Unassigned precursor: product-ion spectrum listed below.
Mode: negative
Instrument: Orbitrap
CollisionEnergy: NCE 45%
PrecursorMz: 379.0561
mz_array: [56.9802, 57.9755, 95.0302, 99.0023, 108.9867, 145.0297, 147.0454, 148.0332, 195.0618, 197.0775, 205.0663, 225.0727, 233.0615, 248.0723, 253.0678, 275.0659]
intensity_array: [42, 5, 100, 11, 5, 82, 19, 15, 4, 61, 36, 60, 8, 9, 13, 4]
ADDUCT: [M-H]-
FORMULA: C20H13FN2O3S
SMILES: c1cccc(F)c1C1C(=C(O)c2ccccc2)C(=O)C(=O)N1c1nccs1
